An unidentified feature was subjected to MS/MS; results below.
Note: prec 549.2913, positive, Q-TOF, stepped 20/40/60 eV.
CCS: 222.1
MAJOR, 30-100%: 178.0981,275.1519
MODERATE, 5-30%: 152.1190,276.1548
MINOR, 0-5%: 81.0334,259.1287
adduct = [2M+H]+
formula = C14H18N4O2
smiles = O=C(NCc1ccoc1)NCC1CCn2ccnc2C1
